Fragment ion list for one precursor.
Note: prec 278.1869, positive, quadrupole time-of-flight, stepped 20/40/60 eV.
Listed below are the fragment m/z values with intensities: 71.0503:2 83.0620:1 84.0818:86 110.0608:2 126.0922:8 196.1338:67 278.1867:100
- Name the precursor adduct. [M+H]+
- Which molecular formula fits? C15H23N3O2
- Output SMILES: Cc1nccn1C1CCCN(C(=O)CC2CCCO2)C1
